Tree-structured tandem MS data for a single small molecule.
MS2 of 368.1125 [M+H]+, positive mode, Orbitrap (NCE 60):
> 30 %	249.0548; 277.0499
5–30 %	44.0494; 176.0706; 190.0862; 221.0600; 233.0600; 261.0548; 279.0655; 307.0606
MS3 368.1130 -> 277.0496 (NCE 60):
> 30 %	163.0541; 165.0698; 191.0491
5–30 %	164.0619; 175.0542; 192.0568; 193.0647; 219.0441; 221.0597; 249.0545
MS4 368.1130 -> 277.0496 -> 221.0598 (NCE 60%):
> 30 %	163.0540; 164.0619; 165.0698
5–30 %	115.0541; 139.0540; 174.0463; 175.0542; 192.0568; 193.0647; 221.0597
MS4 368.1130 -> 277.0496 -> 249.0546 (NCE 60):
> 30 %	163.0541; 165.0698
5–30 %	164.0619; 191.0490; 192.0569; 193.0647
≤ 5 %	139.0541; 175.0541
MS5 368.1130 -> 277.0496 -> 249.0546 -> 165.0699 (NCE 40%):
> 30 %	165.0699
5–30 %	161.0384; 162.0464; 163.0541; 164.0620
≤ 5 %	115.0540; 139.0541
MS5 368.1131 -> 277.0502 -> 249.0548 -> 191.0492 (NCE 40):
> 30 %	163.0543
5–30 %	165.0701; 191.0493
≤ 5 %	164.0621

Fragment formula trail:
C20H18NO6+ -(C3H9NO2)-> C17H9O4+ -(C2O2)-> C15H9O2+
C20H18NO6+ -(C3H9NO2)-> C17H9O4+ -(CO)-> C16H9O3+ -(C2H2O2)-> C14H7O+
Which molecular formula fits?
C20H17NO6
Structure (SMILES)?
CN1CCc2cc3c(cc2C1C1OC(=O)c2c1ccc1c2OCO1)OCO3
Structure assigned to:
bicuculline
